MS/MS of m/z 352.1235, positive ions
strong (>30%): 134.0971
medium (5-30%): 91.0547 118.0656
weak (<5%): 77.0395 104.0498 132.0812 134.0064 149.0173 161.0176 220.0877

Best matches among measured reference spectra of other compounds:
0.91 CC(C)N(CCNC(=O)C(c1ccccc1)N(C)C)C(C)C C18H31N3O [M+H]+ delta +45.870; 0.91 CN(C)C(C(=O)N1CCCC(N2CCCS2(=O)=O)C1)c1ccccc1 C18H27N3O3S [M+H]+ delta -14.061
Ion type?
[M+H]+
Formula:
C18H17N5OS
Are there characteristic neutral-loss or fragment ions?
91.0547 = benzyl/tropylium; 77.0395 = phenyl
Unsaturation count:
13
Structure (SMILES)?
C(Sc1n[nH]c2nc3ccccc3n12)(C(=O)N(C)C)c1ccccc1
Instrument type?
Bruker timsTOF Pro 2
Energy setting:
60 eV
CCS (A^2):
175.7
